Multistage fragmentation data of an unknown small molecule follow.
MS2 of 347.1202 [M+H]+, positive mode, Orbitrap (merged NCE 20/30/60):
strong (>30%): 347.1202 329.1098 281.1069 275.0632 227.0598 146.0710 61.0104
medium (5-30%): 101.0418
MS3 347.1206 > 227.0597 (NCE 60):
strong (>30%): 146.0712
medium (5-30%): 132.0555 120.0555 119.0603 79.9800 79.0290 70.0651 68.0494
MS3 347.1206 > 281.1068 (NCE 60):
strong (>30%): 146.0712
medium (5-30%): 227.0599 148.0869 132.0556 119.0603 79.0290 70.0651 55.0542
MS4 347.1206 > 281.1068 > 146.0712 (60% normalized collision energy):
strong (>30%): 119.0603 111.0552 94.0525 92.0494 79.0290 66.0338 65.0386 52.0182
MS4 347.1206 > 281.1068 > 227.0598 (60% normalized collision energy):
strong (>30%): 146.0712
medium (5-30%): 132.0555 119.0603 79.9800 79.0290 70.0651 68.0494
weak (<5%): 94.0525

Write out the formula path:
C13H23N4O3S2+ -(C5H12OS)-> C8H11N4O2S+
C13H23N4O3S2+ -(CH6OS)-> C12H17N4O2S+ -(C4H9NO2S)-> C8H8N3+
C13H23N4O3S2+ -(CH6OS)-> C12H17N4O2S+ -(C4H6)-> C8H11N4O2S+
- Give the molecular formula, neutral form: C13H22N4O3S2
- Structure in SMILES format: CSCC(C)(O)CNc1ccc(S(=O)(=O)NCC2CC2)nn1
